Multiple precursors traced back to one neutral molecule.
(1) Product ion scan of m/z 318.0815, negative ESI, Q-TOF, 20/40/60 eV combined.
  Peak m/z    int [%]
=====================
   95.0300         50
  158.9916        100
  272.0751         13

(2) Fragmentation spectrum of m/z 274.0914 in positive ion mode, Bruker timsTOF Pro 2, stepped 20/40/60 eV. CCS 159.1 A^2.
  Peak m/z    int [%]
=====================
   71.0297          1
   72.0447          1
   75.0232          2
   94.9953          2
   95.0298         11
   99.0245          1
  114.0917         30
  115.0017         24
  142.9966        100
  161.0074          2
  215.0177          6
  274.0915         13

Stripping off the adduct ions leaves 273.0833 from 318.0815 as [M+HCOO]-, 273.0841 from 274.0914 as [M+H]+.
Neutral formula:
C12H16FNO3S
Label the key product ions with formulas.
from the [M+HCOO]- precursor, 272.0751 C12H15FNO3S-; 158.9916 C6H4FO2S-; 95.0300 C6H4F-
Inferred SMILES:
CCCNC(=O)CCS(=O)(=O)c1ccc(F)cc1
